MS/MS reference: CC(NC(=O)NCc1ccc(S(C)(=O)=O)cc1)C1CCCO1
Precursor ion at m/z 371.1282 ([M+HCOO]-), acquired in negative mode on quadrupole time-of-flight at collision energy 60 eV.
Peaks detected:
Big peaks (30-100%): 155.0140,155.0182 [C7H7O2S-]
Mid-size peaks (5-30%): 131.0347,139.9931 [C6H4O2S-],146.0598
Small peaks (0-5%): 296.1088
Collision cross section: 190.1
